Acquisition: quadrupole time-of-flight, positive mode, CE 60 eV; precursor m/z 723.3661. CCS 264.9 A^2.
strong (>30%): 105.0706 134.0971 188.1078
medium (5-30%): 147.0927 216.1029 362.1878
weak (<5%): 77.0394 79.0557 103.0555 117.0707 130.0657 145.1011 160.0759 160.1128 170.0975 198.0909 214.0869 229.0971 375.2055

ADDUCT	[2M+H]+
NEUTRAL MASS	361.1790
FORMULA	C22H23N3O2
SMILES	CCc1ccc(-c2noc(C3CC(=O)N(CCc4ccccc4)C3)n2)cc1
